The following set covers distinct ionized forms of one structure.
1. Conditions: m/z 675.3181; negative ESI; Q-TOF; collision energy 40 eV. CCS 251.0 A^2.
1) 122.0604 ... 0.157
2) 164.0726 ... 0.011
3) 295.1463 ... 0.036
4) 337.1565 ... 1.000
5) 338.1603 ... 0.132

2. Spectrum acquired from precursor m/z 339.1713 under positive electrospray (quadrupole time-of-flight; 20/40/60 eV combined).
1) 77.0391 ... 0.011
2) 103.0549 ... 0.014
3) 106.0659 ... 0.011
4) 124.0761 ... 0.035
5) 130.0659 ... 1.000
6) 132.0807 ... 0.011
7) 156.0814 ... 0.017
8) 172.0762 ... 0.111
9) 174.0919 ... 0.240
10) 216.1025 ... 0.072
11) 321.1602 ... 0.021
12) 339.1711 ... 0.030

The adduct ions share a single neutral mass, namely 338.1627 from 675.3181 as [2M-H]-; 338.1640 from 339.1713 as [M+H]+.
Which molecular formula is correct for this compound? C20H22N2O3. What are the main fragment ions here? from the [M+H]+ precursor, 216.1025 C13H14NO2+, 174.0919 C11H12NO+, 172.0762 C11H10NO+, 130.0659 C9H8N+, 124.0761 C7H10NO+. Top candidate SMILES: CC(=O)N1CC(CCC(=O)Nc2cc(C)ccc2O)c2ccccc21.
